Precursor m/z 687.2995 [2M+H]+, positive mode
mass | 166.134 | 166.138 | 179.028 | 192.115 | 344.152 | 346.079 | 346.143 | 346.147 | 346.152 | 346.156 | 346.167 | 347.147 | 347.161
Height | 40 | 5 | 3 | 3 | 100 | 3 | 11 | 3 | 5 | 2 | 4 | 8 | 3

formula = C19H22ClN3O
fragments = 344.152 C19H23ClN3O+, 166.134 C9H16N3+
smiles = Cn1cc(CC2CCN(C(=O)C3CC3c3cccc(Cl)c3)C2)cn1
instrument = Bruker timsTOF Pro 2
collision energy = 40 eV
ccs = 258.4
